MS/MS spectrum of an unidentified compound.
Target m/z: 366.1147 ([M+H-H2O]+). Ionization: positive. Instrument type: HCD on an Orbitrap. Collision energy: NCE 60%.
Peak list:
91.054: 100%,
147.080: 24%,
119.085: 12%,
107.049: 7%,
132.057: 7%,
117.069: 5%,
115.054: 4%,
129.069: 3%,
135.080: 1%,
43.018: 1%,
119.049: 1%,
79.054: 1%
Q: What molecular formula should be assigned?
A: C21H21NO4S
Q: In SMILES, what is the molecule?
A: COc1ccccc1C1(C(=O)NCC(O)(c2ccoc2)c2cccs2)CC1
